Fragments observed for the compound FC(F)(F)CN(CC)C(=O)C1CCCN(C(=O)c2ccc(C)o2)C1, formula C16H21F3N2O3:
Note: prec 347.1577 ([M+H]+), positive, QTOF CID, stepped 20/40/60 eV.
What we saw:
109.0295=100 | 220.0976=41 | 347.1584=27 | 265.1164=19 | 94.0660=10 | 192.1027=6 | 138.0560=6 | 126.0173=6 | 154.0485=4 | 140.0689=3 | 237.1223=2 | 106.0107=2
